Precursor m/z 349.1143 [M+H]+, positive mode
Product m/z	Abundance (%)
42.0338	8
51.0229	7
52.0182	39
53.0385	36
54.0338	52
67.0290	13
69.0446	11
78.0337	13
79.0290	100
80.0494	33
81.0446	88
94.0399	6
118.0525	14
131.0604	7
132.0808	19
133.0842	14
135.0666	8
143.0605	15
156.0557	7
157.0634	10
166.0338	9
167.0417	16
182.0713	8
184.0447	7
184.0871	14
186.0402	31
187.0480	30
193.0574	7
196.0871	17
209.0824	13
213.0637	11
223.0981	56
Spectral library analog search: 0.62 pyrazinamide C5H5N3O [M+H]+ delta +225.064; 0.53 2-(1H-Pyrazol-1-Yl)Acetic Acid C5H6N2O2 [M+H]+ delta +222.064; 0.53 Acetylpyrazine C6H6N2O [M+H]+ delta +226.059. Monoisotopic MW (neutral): 348.1059. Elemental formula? C14H11F3N8. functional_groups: benzene ring; imidazole; trifluoromethyl. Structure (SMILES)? FC(F)(F)c1nc2ccccc2n1CCNc1ccc2nnnn2n1. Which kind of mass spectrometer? Orbitrap ID-X. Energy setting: NCE 60.
